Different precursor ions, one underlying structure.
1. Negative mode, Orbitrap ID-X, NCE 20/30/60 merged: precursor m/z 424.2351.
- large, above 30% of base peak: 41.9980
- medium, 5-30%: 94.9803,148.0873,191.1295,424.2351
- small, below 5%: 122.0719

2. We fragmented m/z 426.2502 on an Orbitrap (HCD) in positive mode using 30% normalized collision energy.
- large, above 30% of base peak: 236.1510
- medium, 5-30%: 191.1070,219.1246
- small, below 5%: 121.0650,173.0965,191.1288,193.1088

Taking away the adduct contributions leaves 425.2424 from 424.2351 as [M-H]-; 425.2429 from 426.2502 as [M+H]+.
1. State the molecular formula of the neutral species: C23H31N5O3
2. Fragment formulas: from the [M+H]+ precursor, 236.1510 C11H18N5O+; 219.1246 C11H15N4O+; 191.1070 C12H15O2+; 121.0650 C8H9O+
3. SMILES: COc1ccccc1CC(C)CC(=O)N1CCN(c2nnc(C)c(C)c2C(N)=O)CC1
